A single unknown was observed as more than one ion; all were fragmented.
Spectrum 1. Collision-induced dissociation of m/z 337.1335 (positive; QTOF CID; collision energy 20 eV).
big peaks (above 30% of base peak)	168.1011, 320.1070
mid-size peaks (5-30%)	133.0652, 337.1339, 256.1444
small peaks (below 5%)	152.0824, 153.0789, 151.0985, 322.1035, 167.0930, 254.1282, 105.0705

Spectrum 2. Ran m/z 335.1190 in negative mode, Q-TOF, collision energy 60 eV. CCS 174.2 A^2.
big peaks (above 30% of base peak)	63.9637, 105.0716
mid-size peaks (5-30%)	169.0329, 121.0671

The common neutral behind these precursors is 336.1262 from 337.1335 as [M+H]+, 336.1263 from 335.1190 as [M-H]-.
{"formula": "C15H20N4O3S", "fragments": "from the [M-H]- precursor, 169.0329 C8H9O2S-, 105.0716 C8H9-, 63.9637 O2S-", "smiles": "Cc1ccc(C)c(S(=O)(=O)Nc2c(C(C)C)n[nH]c2C(N)=O)c1"}
